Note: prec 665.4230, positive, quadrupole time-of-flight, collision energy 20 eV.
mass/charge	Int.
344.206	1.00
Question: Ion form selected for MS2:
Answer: [2M+Na]+
Question: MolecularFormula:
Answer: C16H27N5O2
Question: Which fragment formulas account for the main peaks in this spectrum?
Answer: 344.206 C16H27N5NaO2+
